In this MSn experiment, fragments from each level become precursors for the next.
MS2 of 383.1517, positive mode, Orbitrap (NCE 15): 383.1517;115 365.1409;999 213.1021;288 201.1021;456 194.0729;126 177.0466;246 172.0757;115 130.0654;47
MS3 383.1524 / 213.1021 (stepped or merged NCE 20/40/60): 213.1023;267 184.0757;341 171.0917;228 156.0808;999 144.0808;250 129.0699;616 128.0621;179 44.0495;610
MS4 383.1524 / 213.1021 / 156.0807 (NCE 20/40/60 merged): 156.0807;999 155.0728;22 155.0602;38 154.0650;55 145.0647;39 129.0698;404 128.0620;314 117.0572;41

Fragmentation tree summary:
C22H24ClN2O2+, minus C9H11ClO gives C13H13N2O+, minus C2H3NO gives C11H10N+
adduct	[M+H]+
formula	C22H23ClN2O2
smiles	O=C(CCc1c[nH]c2ccccc12)N1CCC(O)(c2ccc(Cl)cc2)CC1
